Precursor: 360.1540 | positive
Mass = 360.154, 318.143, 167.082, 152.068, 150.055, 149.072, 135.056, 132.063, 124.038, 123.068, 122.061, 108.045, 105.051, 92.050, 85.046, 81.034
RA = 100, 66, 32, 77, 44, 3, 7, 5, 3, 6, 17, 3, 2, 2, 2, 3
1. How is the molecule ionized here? [M+H]+
2. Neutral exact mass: 359.1457
3. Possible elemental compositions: C11H26FN5O3S2 (+1.7 ppm), C16H20F3N3O3 (+2.9 ppm), C17H27FNO2PS (-4.7 ppm), C11H27ClN5O4P (-6.1 ppm); 70 CHNOPSFCl formulas within 10 ppm
4. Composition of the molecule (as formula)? C16H20F3N3O3
5. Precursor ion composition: C16H21F3N3O3+
6. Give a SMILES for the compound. c1c(C(=O)NC2CCC(C(F)(F)F)N(C(C)=O)C2)cc(C)nc1OC
7. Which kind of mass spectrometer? Bruker timsTOF Pro 2
8. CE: 20/40/60 eV combined
9. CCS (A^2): 181.4
